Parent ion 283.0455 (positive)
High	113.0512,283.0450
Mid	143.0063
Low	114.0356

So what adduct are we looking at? [M+H]+. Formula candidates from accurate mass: C9H10F3N2O3P (+0.4 ppm), C8H15ClN4OS2 (+2.3 ppm), C13H9ClF2N2O (+3.8 ppm), C11H13F3OS2 (+7.9 ppm), C10H13ClF2N2OS (-8.1 ppm); 48 CHNOPSFCl formulas within 10 ppm. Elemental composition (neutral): C13H9ClF2N2O. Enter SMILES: C(=O)(Cc1c(F)cccc1Cl)Nc1ccncc1F. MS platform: Bruker timsTOF Pro 2. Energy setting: 20 eV. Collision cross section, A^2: 159.8.
